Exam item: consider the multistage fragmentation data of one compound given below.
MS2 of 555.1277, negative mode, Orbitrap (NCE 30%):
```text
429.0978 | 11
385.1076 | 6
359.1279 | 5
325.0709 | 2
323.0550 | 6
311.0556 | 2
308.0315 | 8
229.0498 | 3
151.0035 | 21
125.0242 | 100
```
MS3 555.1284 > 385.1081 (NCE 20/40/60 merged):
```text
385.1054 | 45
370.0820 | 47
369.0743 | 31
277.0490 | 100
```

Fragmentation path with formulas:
C31H23O10- -(C7H6O5)-> C24H17O5-
{"adduct": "[M-H]-", "formula": "C31H24O10", "smiles": "Oc1cc(O)cc2c1C(=O)C(C1C(=O)c3c(O)cc(O)cc3OC1c1ccc(O)cc1)C(c1ccc(OC)cc1)O2", "name": "Sikokianin C"}
